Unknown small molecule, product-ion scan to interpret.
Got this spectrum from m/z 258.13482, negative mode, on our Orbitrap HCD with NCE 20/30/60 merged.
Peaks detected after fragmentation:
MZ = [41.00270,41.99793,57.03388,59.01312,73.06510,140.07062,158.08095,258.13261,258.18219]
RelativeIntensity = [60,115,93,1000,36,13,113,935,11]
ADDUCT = [M-H]-
FRAGMENTS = 41.99793 CNO-, 41.00270 C2HO-
FORMULA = C12H21NO5
RDBE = 3
SMILES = CC(C)(C)OC(=O)N1CCC(O)(CC(=O)O)CC1
